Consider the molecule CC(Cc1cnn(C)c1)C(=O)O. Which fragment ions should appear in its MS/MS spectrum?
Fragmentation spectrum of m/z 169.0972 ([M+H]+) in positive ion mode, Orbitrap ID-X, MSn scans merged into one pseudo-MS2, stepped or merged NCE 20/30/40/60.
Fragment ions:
strong (>30%): 95.0602 169.0971
medium (5-30%): 42.0338 54.0338 123.0915
weak (<5%): 55.0416 68.0494 69.0331 83.0601 95.0238 109.0758
